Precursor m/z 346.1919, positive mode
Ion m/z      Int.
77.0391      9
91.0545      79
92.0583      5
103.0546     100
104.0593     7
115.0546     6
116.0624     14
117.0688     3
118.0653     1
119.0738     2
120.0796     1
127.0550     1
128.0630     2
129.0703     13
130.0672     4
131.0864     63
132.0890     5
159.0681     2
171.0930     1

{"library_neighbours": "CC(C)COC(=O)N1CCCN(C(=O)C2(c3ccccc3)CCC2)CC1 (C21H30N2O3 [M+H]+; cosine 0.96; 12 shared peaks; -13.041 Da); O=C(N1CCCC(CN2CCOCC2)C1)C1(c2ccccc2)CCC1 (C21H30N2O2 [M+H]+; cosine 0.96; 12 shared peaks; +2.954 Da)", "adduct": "[M+H]+", "formula": "C22H23N3O", "fragments": "131.0864 C10H11+, 130.0672 C9H8N+, 129.0703 C10H9+, 116.0624 C9H8+, 115.0546 C9H7+, 103.0546 C8H7+, 91.0545 C7H7+, 77.0391 C6H5+", "diagnostic_ions": "91.0545 = benzyl/tropylium, 77.0391 = phenyl", "smiles": "O=C(NCc1ccc(Cn2cccn2)cc1)C1(c2ccccc2)CCC1", "name": "1-phenyl-N-({4-[(1H-pyrazol-1-yl)methyl]phenyl}methyl)cyclobutane-1-carboxamide", "instrument": "Bruker timsTOF Pro 2", "collision_energy": "60 eV", "ccs": "180.7"}
